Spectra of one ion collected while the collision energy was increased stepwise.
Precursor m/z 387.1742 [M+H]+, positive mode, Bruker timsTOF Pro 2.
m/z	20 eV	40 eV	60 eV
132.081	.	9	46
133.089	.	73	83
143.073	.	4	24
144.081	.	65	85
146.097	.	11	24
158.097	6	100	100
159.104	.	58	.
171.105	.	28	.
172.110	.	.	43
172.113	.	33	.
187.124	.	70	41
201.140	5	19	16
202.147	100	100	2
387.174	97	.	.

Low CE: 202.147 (C13H18N2+) most intense. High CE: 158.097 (C11H12N+) most intense.
1. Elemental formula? C21H26N2O3S
2. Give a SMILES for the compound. COc1ccc(C)cc1S(=O)(=O)N1c2ccc(C)cc2C2CN(C)CCC21
